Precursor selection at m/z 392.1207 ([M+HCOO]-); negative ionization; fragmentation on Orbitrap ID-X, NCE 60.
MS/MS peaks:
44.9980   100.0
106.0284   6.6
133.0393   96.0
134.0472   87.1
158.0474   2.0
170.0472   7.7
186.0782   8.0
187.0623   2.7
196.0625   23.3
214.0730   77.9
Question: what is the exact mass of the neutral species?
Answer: 347.1230
Question: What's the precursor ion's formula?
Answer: C16H18N5O7-
Question: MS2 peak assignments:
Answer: 214.0730 C10H8N5O-; 134.0472 C5H4N5-; 133.0393 C5H3N5-
Question: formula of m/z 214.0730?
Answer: C10H8N5O-
Question: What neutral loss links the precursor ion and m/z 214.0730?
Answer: C6H10O6
Question: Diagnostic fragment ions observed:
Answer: 134.0472 = deprotonated adenine
Question: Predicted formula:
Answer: C15H17N5O5
Question: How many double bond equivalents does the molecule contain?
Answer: 10
Question: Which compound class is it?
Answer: Purine nucleosides
Question: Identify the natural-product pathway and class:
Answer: Alkaloids > Pseudoalkaloids > Purine alkaloids
Question: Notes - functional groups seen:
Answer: alcohol; furan; imidazole; pyrimidine
Question: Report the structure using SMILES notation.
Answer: c1nc(NCc2ccco2)c2ncn(C3OC(CO)C(O)C3O)c2n1
Question: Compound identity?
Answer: Kinetin riboside
Question: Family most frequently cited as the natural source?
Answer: Arecaceae
